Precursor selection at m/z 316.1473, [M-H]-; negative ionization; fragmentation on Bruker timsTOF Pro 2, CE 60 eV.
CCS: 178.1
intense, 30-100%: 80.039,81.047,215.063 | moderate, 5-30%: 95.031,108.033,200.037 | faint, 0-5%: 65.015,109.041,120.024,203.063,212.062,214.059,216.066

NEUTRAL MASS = 317.1540
PRECURSOR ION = C17H19FN3O2-
FRAGMENTS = 215.063 C12H8FN2O-, 212.062 C12H7FN3-, 203.063 C11H8FN2O-, 120.024 C7H3FN-, 108.033 C5H4N2O-, 95.031 C6H4F-, 65.015 C3HN2-
FORMULA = C17H20FN3O2
RDBE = 9
GROUPS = amide, benzene ring, imidazole, aryl fluoride
SMILES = Cc1nc(C(=O)N(Cc2ccc(F)cc2)C2CCOCC2)c[nH]1
